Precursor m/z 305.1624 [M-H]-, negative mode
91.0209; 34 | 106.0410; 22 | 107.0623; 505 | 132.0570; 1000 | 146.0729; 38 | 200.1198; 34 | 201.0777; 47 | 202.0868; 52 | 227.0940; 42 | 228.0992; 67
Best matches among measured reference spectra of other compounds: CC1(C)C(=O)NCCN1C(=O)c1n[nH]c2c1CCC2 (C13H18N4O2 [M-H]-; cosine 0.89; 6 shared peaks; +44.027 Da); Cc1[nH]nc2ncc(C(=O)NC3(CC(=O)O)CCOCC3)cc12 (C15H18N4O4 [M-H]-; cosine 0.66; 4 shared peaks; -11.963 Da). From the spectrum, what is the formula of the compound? C15H22N4O3. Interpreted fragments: 201.0777 C10H9N4O-; 132.0570 C7H6N3-; 107.0623 C6H7N2-. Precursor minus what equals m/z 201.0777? C5H12O2. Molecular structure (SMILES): CC1Cc2c(C(=O)N3CCNC(=O)C3(C)C)n[nH]c2C(C)O1. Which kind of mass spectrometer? Bruker timsTOF Pro 2. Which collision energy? 60 eV. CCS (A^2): 178.6.
